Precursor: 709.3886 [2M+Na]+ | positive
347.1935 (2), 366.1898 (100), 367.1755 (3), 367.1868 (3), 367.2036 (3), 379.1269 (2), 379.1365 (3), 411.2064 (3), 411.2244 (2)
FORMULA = C18H25N5O2
FRAGMENTS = 366.1898 C18H25N5NaO2+
RDBE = 9
INSTRUMENT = Bruker timsTOF Pro 2
COLLISION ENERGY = 20 eV
CCS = 261.9
